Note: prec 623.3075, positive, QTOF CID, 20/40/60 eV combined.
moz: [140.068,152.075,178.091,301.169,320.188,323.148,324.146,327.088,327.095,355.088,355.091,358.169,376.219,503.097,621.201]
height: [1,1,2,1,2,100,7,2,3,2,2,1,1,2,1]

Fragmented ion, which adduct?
[2M+Na]+
Best-fit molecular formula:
C16H20N4O2
Identify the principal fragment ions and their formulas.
323.148 C16H20N4NaO2+
